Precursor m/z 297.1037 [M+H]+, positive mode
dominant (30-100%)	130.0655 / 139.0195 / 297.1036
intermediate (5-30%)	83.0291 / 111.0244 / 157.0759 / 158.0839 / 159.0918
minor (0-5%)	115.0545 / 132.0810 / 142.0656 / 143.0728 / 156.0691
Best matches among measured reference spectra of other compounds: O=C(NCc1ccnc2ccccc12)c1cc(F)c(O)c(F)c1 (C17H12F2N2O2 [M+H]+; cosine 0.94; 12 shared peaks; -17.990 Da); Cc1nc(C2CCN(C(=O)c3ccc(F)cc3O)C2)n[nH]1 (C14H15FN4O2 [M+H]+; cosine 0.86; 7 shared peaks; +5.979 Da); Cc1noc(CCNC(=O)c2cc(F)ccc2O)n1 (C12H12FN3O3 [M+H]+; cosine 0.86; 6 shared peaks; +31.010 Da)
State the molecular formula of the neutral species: C17H13FN2O2
Annotate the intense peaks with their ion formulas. 159.0918 C10H11N2+; 139.0195 C7H4FO2+; 130.0655 C9H8N+; 111.0244 C6H4FO+; 83.0291 C5H4F+
What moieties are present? amide, phenol, benzene ring, pyridine, aryl fluoride
Give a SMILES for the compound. O=C(NCc1ccnc2ccccc12)c1ccc(O)cc1F
Which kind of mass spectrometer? Bruker timsTOF Pro 2
CE: stepped 20/40/60 eV
Collision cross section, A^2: 170.1
